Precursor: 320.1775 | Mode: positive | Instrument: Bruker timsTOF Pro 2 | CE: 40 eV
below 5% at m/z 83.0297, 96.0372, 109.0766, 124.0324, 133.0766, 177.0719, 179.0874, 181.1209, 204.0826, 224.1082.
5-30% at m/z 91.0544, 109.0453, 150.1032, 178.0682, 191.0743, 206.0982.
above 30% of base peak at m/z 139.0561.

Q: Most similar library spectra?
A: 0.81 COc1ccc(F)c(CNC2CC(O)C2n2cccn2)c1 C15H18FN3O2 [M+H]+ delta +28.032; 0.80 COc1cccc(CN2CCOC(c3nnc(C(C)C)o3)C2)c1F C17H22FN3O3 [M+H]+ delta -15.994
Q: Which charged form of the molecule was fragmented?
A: [M+H]+
Q: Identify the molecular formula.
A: C17H22FN3O2
Q: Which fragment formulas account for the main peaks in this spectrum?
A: 224.1082 C12H15FNO2+; 206.0982 C12H13FNO+; 191.0743 C11H10FNO+; 178.0682 C10H9FNO+; 139.0561 C8H8FO+; 109.0453 C7H6F+; 91.0544 C7H7+; 83.0297 C5H4F+
Q: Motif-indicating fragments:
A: 109.0453 = fluorobenzyl, 91.0544 = benzyl/tropylium
Q: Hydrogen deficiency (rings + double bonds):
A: 8
Q: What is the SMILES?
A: c1c(F)cc(CNC2CCOC2c2cn(C)nc2C)cc1OC
Q: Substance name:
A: (2R,3S)-2-(1,3-dimethyl-1H-pyrazol-4-yl)-N-[(3-fluoro-5-methoxyphenyl)methyl]oxolan-3-amine
